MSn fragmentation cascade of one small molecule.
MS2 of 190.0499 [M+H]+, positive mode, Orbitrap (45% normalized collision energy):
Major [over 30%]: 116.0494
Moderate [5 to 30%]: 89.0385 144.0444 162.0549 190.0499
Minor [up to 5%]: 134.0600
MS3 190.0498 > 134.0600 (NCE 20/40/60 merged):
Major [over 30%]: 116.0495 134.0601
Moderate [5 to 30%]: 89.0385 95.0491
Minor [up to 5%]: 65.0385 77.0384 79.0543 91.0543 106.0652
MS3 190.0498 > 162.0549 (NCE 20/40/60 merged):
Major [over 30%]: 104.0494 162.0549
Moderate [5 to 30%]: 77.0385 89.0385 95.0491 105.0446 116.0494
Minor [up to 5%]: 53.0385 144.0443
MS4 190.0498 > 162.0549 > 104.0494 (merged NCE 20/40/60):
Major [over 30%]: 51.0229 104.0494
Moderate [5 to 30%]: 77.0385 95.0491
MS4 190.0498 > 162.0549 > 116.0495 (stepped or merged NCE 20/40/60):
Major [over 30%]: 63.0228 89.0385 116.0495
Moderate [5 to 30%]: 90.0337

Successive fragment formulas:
C10H8NO3+ -(C2O2)-> C8H8NO+
C10H8NO3+ -(CO)-> C9H8NO2+ -(C2H2O2)-> C7H6N+
C10H8NO3+ -(CO)-> C9H8NO2+ -(CH2O2)-> C8H6N+
- Elemental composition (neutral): C10H7NO3
- Elucidated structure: c1ccccc1-c1nc(C(=O)O)co1
